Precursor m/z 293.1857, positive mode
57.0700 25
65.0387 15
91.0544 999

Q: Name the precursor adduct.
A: [M+H]+
Q: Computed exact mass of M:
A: 292.1787
Q: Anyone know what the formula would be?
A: C16H24N2O3
Q: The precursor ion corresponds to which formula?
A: C16H25N2O3+
Q: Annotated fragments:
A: 91.0544 C7H7+
Q: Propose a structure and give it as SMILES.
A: CC(C)(C)OC(=O)N1CC(O)C(NCc2ccccc2)C1
Q: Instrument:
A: Orbitrap ID-X
Q: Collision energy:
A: NCE 60%
